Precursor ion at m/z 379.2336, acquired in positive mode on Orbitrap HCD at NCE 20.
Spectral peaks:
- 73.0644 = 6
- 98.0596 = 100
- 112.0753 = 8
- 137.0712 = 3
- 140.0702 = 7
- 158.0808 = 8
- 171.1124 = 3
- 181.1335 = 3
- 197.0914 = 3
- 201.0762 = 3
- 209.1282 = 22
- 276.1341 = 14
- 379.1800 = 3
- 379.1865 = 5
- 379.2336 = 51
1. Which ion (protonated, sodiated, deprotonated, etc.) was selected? [M+H]+
2. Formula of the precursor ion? C19H31N4O4+
3. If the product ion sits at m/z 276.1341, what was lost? C5H13NO
4. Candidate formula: C19H30N4O4
5. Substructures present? methoxy, urea, piperidine, pyrrolidine
6. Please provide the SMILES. COCC1(c2noc(C3CCN(C(=O)N4CCCC4)CC3)n2)CCOCC1
